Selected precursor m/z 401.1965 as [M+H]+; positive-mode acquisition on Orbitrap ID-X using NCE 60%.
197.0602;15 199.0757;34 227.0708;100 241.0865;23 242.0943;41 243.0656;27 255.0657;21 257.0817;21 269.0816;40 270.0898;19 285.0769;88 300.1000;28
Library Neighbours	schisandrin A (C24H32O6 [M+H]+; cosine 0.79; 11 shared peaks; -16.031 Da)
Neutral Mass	400.1886
Formula	C23H28O6
Fragments	300.1000 C17H16O5+; 285.0769 C16H13O5+; 269.0816 C16H13O4+; 257.0817 C15H13O4+; 255.0657 C15H11O4+; 242.0943 C15H14O3+; 241.0865 C15H13O3+; 199.0757 C13H11O2+
Np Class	Shikimates and Phenylpropanoids / Lignans
Groups	methoxy, benzene ring
Smiles	COc1cc2c(c(OC)c1OC)-c1c(cc3c(c1OC)OCO3)CC(C)C(C)C2
